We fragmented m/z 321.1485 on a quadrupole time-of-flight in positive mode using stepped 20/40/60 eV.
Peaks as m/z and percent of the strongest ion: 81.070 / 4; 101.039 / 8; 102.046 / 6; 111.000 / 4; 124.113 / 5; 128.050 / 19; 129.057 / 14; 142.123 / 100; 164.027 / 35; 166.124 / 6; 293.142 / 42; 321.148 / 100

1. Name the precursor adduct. [M+H]+
2. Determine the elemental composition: C16H21ClN4O
3. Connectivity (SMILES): OCCC1CCCN(Cc2cn(-c3ccc(Cl)cc3)nn2)C1
